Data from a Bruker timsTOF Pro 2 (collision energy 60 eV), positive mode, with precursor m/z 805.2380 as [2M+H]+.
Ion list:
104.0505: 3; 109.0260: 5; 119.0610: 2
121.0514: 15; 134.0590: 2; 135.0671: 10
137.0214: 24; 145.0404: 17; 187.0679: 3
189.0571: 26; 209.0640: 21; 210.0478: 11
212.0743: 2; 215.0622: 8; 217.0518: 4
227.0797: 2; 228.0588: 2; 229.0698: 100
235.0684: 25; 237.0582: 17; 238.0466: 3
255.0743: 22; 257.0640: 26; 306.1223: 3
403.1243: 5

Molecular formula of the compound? C17H13F3N8O
Interpreted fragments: 255.0743 C12H10F3N2O+; 109.0260 C4H4F3+
Inferred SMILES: FC(F)(F)C1(c2nc(-c3ccccc3)no2)CCN(c2nccn3nnnc23)C1
